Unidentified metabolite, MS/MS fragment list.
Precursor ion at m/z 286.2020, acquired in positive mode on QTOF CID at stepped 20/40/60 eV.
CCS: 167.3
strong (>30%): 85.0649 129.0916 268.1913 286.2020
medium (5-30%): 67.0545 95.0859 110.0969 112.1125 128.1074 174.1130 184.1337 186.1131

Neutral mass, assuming [M+H]+: 286.2020 - 1.0073 = 285.1947 Da.
Candidates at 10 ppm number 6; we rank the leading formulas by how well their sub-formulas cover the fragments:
C15H27NO4 +2.5 ppm, 100%
C13H24FN5O -6.2 ppm, 37%
C16H23N5 -2.2 ppm, 17%
C15H28ClN3 -8.6 ppm, 17%
Top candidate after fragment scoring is C15H27NO4 at +2.5 ppm with RDBE 3.
So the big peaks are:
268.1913 C15H26NO3+, loss of water (H2O)
186.1131 C9H16NO3+, loss of C6H12O
184.1337 C10H18NO2+, loss of C5H10O2
174.1130 C8H16NO3+, loss of C7H12O
129.0916 C7H13O2+, loss of C8H15NO2
112.1125 C7H14N+, loss of C8H14O4
85.0649 C5H9O+, loss of C10H19NO3
Fragment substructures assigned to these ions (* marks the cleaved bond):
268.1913 *C1(CC)CCN(C(=O)C(C)OCC2CCCO2)CC1
184.1337 *C(C)C(=O)N1CCC(O)(CC)CC1
129.0916 *C(C)OCC1CCCO1
112.1125 *N1CCC(*)(CC)CC1
In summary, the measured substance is CCC1(O)CCN(C(=O)C(C)OCC2CCCO2)CC1, of composition C15H27NO4.
